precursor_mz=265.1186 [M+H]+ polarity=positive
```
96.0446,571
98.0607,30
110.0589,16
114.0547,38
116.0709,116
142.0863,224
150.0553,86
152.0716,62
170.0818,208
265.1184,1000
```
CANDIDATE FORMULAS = C13H16N2O4 (+1.2 ppm), C10H17FN2O5 (-3.1 ppm), C12H21ClO4 (-5.7 ppm), C11H21FN2S2 (-6.4 ppm); 17 CHNOPSFCl formulas within 10 ppm
FORMULA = C13H16N2O4
FRAGMENTS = 170.0818 C8H12NO3+, 150.0553 C8H8NO2+, 142.0863 C7H12NO2+, 116.0709 C5H10NO2+, 96.0446 C5H6NO+
RDBE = 7
GROUPS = carboxylic acid; amide; pyridine; pyrrolidine
SMILES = CC(Oc1cccnc1)C(=O)N1CCC(C(=O)O)C1
NAME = 1-[2-(pyridin-3-yloxy)propanoyl]pyrrolidine-3-carboxylic acid
INSTRUMENT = Bruker timsTOF Pro 2
COLLISION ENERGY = 20 eV
CCS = 156.2
